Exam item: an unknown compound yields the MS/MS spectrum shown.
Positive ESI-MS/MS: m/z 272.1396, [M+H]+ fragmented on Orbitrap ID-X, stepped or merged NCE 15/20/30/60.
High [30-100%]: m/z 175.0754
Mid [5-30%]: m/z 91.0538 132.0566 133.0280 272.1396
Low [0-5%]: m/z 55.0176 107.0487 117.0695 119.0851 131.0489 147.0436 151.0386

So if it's [M+H]+, the molecule itself is 272.1396 - 1.0073 = 271.1323 Da.
The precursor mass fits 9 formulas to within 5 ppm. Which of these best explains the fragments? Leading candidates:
C15H17N3O2 +0.9 ppm, 99%
C8H17N9S -1.6 ppm, 87%
C10H20F3N3S -2.5 ppm, 67%
C12H18FN3O3 -3.3 ppm, 87%
For C15H17N3O2, m/z 117.0695 corresponds to C9H9+; C8H17N9S offers no such fragment.
The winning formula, C15H17N3O2, shows a +0.9 ppm deviation and RDBE 9.
Diagnostic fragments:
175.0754 C11H11O2+, loss of C4H7N3
133.0280 C8H5O2+, loss of C7H13N3
119.0851 C9H11+, loss of C6H7N3O2
117.0695 C9H9+, loss of C6H9N3O2
91.0538 C7H7+, loss of C8H11N3O2
The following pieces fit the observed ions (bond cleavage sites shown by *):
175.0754 *C(=O)c1ccc2c(c1)C(C)(C)CO2
Solution: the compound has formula C15H17N3O2 and SMILES CC1(C)COc2ccc(C(=O)NCc3ccn[nH]3)cc21.
